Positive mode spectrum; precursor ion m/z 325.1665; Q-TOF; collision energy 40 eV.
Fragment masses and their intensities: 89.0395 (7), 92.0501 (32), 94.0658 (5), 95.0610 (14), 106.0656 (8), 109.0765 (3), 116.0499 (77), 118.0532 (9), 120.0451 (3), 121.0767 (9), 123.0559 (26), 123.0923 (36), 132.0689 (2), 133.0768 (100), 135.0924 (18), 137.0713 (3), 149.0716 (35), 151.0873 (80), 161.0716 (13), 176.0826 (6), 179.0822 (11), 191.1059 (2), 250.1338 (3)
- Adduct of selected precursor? [M+H]+
- Monoisotopic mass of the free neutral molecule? 324.1586
- Precursor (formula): C18H21N4O2+
- Formula: C18H20N4O2
- Predicted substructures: amide, nitrile, benzene ring, pyrazole
- Best-matching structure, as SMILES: CN(Cc1cccc(C#N)c1)C(=O)c1cn(C)nc1C1CCOC1
- Identified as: N-[(3-cyanophenyl)methyl]-N,1-dimethyl-3-(oxolan-3-yl)-1H-pyrazole-4-carboxamide
